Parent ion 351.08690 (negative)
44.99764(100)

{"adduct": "[M+HCOO]-", "neutral_mass": "306.0884", "formula": "C14H15ClN4O2", "smiles": "CC(Oc1cccc(Cl)c1)C(=O)N1CCn2cnnc2C1", "name": "2-(3-CHLOROPHENOXY)-1-{5H,6H,7H,8H-[1,2,4]TRIAZOLO[4,3-A]PYRAZIN-7-YL}PROPAN-1-ONE", "instrument": "Orbitrap ID-X", "collision_energy": "NCE 15%"}
